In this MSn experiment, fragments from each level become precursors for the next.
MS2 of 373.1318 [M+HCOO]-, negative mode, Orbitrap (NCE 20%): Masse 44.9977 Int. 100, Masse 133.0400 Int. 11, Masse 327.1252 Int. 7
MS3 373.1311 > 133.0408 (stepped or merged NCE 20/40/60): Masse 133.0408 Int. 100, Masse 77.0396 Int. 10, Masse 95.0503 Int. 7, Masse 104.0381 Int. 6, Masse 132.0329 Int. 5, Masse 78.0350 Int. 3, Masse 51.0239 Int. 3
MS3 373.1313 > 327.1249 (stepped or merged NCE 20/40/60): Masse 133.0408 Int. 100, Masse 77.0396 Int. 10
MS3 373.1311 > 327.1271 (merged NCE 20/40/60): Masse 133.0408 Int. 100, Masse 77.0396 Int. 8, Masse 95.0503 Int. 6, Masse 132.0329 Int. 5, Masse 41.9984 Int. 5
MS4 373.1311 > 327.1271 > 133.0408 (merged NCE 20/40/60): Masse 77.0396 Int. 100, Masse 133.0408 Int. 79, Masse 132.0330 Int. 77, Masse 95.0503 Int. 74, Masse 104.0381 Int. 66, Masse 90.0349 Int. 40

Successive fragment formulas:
C18H18FN4O4- -(C11H13FN2O3)-> C7H5N2O-
C18H18FN4O4- -(CH2O2)-> C17H16FN4O2- -(C10H11FN2O)-> C7H5N2O-
{"formula": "C17H17FN4O2", "smiles": "O=C(NCCn1cc(-c2ccco2)cn1)NCc1ccc(F)cc1"}
